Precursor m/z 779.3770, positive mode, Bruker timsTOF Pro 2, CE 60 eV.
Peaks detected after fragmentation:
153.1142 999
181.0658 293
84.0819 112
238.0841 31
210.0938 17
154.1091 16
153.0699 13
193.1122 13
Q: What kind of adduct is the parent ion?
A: [2M+H]+
Q: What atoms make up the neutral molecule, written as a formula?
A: C22H23N5O2
Q: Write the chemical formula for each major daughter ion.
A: 181.0658 C13H9O+; 153.1142 C7H13N4+; 84.0819 C5H10N+
Q: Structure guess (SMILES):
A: O=C(NCC(=O)N1CCCCC1c1nc[nH]n1)c1ccc(-c2ccccc2)cc1
Q: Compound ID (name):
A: N-{2-oxo-2-[2-(1H-1,2,4-triazol-3-yl)piperidin-1-yl]ethyl}-[1,1'-biphenyl]-4-carboxamide
